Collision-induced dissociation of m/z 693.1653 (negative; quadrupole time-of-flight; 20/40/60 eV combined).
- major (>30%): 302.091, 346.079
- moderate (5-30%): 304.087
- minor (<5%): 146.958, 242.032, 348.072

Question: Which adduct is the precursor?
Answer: [2M-H]-
Question: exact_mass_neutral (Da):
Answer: 347.0861
Question: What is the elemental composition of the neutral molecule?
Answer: C14H21NO5S2
Question: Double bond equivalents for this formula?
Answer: 5
Question: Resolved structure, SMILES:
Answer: CC(C)OC1CCN(S(=O)(=O)c2csc(C(=O)O)c2)C(C)C1
Question: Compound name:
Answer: 4-{[2-methyl-4-(propan-2-yloxy)piperidin-1-yl]sulfonyl}thiophene-2-carboxylic acid
